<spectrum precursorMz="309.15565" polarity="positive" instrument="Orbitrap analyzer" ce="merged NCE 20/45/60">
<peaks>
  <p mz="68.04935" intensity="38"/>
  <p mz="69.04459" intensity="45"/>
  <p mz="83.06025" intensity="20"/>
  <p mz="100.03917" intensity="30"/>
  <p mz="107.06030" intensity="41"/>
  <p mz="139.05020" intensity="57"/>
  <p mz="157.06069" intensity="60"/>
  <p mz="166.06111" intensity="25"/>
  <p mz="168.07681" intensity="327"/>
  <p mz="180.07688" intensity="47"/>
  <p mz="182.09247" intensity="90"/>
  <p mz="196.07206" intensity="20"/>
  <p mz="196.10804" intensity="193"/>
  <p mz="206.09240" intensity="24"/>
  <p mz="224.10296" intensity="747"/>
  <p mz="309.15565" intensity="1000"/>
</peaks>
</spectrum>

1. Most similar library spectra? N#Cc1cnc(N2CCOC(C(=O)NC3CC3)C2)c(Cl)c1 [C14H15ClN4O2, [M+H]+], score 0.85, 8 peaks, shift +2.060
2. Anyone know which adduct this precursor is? [M+H]+
3. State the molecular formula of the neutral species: C14H20N4O4
4. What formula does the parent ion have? C14H21N4O4+
5. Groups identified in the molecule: amide; methoxy; morpholine; pyrimidine
6. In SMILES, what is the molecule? COc1cc(OC)nc(N2CCOC(C(=O)NC3CC3)C2)n1
